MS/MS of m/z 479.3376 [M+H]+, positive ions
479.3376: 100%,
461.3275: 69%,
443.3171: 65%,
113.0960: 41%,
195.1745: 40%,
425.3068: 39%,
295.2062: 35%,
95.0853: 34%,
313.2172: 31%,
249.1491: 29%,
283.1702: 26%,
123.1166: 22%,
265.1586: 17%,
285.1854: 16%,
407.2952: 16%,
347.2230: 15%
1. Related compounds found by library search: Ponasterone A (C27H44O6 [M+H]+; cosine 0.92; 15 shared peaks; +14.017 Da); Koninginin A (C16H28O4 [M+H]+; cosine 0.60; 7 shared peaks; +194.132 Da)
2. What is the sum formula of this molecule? C28H46O6
3. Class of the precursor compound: Steroids and steroid derivatives / Bile acids, alcohols and derivatives
4. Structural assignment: CC(C)C(C)CC(O)C(C)(O)C1CCC2(O)C3=CC(=O)C4CC(O)C(O)CC4(C)C3CCC12C
5. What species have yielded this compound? Polyporus umbellatus
6. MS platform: Orbitrap ID-X
7. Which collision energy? 20% (normalized)
